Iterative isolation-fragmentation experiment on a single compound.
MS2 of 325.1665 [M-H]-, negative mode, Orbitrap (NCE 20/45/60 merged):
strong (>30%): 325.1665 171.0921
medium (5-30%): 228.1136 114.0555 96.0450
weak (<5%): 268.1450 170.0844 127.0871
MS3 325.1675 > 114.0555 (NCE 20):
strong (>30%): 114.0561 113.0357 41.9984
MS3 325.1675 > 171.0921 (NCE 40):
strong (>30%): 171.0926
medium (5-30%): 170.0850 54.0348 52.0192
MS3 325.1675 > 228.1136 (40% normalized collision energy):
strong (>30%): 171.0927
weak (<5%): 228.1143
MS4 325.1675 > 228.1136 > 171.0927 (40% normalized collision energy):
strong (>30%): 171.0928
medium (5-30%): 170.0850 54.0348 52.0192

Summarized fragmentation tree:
C18H21N4O2- -(C7H10N2O2)-> C11H11N2-
C18H21N4O2- -(C5H7NO)-> C13H14N3O- -(C2H3NO)-> C11H11N2-
Question: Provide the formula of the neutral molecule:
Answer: C18H22N4O2
Question: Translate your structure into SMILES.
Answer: Cc1cccc(-c2nc(C(=O)N3CC(=O)N(C)C(C)C3)c(C)[nH]2)c1
